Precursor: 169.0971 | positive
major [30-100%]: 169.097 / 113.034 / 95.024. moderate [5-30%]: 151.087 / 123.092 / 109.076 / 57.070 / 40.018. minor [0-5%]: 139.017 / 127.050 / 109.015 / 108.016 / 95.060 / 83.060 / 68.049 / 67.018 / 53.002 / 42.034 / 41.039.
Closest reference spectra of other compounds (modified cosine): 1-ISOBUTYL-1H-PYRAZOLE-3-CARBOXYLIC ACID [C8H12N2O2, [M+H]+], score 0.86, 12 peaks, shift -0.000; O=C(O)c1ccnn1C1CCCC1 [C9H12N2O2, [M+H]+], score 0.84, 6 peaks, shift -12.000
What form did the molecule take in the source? [M+H]+
Q: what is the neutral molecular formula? C8H12N2O2
Parent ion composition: C8H13N2O2+
Major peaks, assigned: 151.087 C8H11N2O+, 127.050 C5H7N2O2+, 123.092 C7H11N2+, 113.034 C4H5N2O2+, 109.076 C6H9N2+, 95.024 C4H3N2O+, 57.070 C4H9+, 41.039 C3H5+
Annotation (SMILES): CCC(C)n1ccc(C(=O)O)n1
Instrument: Orbitrap ID-X, MSn scans merged into one pseudo-MS2
Collision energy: NCE 20/30/40/60 merged
